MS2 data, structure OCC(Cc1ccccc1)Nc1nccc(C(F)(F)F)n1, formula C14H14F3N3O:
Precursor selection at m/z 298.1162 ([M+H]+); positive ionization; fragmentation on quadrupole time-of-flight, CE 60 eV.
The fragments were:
mz,intensity
91.0551,999
94.0408,152
102.0156,50
105.0707,43
115.0555,155
117.0269,151
117.0705,68
144.0374,128
CCS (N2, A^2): 164.2
